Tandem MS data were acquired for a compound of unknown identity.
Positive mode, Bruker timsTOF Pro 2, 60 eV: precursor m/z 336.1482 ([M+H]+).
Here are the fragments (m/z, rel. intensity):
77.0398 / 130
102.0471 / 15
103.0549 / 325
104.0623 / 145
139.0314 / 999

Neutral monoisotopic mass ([M+H]+): 336.1482 - 1.0073 = 335.1409 Da
Even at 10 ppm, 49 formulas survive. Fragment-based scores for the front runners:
C10H22ClN9S +0.5 ppm, 100%
C12H19F2N5O4 +1.2 ppm, 100%
C17H22ClN3O2 +2.6 ppm, 100%
The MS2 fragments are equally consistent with C17H22ClN3O2 and with C10H22ClN9S; C17H22ClN3O2 is the formula (+2.6 ppm, RDBE 8).
The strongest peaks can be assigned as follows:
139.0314 C8H8Cl+, loss of C9H15N3O2
104.0623 C8H8+, loss of C9H15ClN3O2
103.0549 C8H7+, loss of C9H16ClN3O2
77.0398 C6H5+, loss of C11H18ClN3O2; phenyl
Spectrum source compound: Cc1noc(C(NCc2ccc(Cl)cc2C)C2CCOCC2)n1, C17H22ClN3O2.
Isomers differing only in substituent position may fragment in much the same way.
